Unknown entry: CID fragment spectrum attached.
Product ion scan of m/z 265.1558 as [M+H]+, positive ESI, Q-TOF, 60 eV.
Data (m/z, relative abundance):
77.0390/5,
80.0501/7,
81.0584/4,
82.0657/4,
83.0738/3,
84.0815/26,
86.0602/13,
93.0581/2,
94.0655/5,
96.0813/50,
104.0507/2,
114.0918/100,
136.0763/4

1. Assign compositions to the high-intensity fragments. 114.0918 C6H12NO+, 96.0813 C6H10N+, 94.0655 C6H8N+, 86.0602 C4H8NO+, 84.0815 C5H10N+, 82.0657 C5H8N+, 80.0501 C5H6N+, 77.0390 C6H5+
2. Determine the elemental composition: C14H20N2O3
3. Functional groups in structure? amide, alcohol, methoxy, tertiary amine, benzene ring, piperidine
4. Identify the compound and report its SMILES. COc1cccc(NC(=O)CN2CCCC(O)C2)c1
